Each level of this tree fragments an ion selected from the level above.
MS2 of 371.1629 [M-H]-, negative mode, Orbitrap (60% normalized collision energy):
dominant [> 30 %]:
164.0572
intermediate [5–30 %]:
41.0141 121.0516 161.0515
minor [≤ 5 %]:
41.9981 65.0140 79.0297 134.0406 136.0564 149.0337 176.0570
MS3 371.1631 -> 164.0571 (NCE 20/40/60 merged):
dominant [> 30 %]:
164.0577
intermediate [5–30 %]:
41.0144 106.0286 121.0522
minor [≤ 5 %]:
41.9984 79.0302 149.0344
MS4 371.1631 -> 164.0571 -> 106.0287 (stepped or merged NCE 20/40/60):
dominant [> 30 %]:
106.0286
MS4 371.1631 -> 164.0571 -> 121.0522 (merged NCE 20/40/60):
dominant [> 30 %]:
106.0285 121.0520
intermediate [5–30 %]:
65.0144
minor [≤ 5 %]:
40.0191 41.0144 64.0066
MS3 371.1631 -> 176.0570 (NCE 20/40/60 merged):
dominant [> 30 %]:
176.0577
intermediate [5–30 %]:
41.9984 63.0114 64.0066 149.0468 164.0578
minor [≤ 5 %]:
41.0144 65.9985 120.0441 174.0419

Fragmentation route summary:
C18H20FN6O2- -(C12H14FNO)-> C6H6N5O- -(C2H4NO)-> C4H2N4-
C18H20FN6O2- -(C12H14FNO)-> C6H6N5O- -(CHNO)-> C5H5N4-
C18H20FN6O2- -(C11H14FNO)-> C7H6N5O-
formula: C18H21FN6O2
smiles: Cn1ncc2c(=O)[nH]c(NCC(c3ccc(F)cc3)N3CCOCC3)nc21
